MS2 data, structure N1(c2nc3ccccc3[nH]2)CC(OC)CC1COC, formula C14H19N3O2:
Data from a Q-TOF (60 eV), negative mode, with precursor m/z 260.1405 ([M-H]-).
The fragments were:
intense [above 30% of base peak]: 117.046 [C7H5N2-],131.049,132.056 [C7H6N3-],142.041 [C8H4N3-],144.056 [C8H6N3-],181.065,182.072 [C11H8N3-]
moderate [5-30%]: 154.052 [C10H6N2-],155.059 [C10H7N2-],168.057 [C10H6N3-],180.056 [C11H6N3-],196.087 [C12H10N3-]
CCS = 164.3
